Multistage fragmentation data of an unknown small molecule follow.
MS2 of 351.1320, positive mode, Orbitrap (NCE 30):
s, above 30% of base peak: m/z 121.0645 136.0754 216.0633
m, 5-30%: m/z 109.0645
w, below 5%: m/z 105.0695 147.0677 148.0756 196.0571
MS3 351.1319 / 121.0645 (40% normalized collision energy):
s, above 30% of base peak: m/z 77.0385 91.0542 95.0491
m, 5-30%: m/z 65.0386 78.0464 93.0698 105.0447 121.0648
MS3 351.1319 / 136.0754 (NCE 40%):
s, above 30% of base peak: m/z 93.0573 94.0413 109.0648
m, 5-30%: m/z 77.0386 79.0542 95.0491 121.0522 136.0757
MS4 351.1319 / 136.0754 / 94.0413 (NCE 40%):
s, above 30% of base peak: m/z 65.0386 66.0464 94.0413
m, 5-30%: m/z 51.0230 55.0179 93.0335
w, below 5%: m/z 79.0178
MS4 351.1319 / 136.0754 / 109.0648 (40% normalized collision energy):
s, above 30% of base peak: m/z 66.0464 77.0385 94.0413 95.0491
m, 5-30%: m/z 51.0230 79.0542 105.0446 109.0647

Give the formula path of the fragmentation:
C18H18F3N2O2+, minus C10H8F3NO gives C8H10NO+, minus C2H4N gives C6H6O+
C18H18F3N2O2+, minus C10H8F3NO gives C8H10NO+, minus CHN gives C7H9O+
Adduct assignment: [M+H]+. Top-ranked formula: C18H17F3N2O2. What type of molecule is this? Anilides. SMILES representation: COc1cccc(C=NN(C(=O)C(F)(F)F)c2ccc(C)cc2C)c1.
